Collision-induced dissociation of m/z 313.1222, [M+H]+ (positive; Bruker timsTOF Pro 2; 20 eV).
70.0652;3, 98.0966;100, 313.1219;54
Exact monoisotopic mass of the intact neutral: 312.1144
Which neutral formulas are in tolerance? C14H20N2O4S (+1.7 ppm), C9H21ClN6O2S (+4.5 ppm), C12H17FN6OS (-6.2 ppm); 51 CHNOPSFCl formulas within 10 ppm
What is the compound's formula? C14H20N2O4S
Count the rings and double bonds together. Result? 6
What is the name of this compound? 3-[methyl(1-methylpiperidin-4-yl)sulfamoyl]benzoic acid
Assigned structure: C1(N(C)S(=O)(=O)c2cccc(C(=O)O)c2)CCN(C)CC1
